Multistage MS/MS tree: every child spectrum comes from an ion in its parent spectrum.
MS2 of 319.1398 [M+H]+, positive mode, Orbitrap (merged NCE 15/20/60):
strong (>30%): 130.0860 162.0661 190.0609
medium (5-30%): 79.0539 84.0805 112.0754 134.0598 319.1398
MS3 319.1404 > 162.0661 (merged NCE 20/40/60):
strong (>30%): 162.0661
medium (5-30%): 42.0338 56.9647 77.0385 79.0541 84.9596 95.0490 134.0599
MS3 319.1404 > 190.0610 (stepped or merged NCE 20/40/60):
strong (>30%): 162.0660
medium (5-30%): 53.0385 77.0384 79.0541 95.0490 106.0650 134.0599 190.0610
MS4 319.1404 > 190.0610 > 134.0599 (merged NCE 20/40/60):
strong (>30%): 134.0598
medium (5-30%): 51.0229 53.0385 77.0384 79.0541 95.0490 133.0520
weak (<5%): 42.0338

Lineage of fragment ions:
C15H19N4O4+ -(C7H11NO3)-> C8H8N3O+
C15H19N4O4+ -(C6H11NO2)-> C9H8N3O2+ -(CN2O)-> C8H8NO+
FORMULA: C15H18N4O4
SMILES: Cc1nc2cc[nH]n2c(=O)c1CC(=O)N1CCCC(C(=O)O)C1
